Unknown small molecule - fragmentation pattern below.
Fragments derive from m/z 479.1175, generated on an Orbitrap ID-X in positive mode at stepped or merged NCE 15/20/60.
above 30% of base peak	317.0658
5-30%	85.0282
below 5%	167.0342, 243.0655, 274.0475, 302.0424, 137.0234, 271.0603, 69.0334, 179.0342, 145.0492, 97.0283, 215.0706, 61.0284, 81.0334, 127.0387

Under [M+H]+, neutral M equals 479.1175 - 1.0073 = 478.1102 Da.
Neutral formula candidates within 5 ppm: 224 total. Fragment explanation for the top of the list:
C21H17F3N4O6 +0.4 ppm, 98%
C19H14N10O6 +0.9 ppm, 98%
C23H23FO8S +1.0 ppm, 98%
C22H22O12 -1.9 ppm, 98%
Result: C22H22O12 (-1.9 ppm, RDBE 12). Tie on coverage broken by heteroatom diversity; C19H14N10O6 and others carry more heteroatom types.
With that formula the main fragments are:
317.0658 C16H13O7+, loss of an anhydrohexose (C6H10O5)
302.0424 C15H10O7+, loss of C7H13O5
274.0475 C14H10O6+, loss of C8H13O6
271.0603 C15H11O5+, loss of C7H12O7
243.0655 C14H11O4+, loss of C8H12O8
85.0282 C4H5O2+, loss of C18H18O10
Explained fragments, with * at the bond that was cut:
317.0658 *Oc1c(-c2ccc(O)c(O)c2)oc2cc(OC)cc(O)c2c1=O
302.0424 *Oc1cc(O)c2c(=O)c(O*)c(-c3ccc(O)c(O)c3)oc2c1
271.0603 *c1cc(O)c2c(=O)c(*)c(-c3ccc(O)c(O)c3)oc2c1
Organism(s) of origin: Oxytropis strobilacea, Oxytropis racemosa
Solution: Rhamnetin 3-O- (C22H22O12), SMILES O(c1c(-c2ccc(O)c(O)c2)oc2cc(OC)cc(O)c2c1=O)C1OC(CO)C(O)C(O)C1O.
